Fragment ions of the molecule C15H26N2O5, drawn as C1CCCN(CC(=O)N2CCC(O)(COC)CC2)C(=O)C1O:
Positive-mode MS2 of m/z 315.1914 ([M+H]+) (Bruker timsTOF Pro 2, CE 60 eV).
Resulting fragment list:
67.054: 172 C5H7+; 70.065: 488 C4H8N+; 81.058: 75 C5H7N+; 85.065: 712 C5H9O+; 96.081: 449 C6H10N+; 114.091: 1000 C6H12NO+
Collision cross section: 175.1
